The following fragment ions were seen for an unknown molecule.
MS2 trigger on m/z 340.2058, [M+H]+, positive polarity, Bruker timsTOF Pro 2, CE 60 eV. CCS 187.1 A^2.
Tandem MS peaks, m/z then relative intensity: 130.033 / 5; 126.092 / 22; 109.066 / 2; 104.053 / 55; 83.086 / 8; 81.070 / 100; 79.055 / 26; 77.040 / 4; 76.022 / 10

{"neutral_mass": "339.1980", "formula": "C17H29N3O2S", "smiles": "O=C(NC1CCCC1)NC1CCC(C(=O)N2CCSCC2)CC1"}
